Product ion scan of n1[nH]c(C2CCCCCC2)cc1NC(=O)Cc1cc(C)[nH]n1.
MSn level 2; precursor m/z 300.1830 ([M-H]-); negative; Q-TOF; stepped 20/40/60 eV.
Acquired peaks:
300.183 100
204.115 22
178.135 31
121.041 38
93.046 10
Ion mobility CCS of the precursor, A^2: 184.1
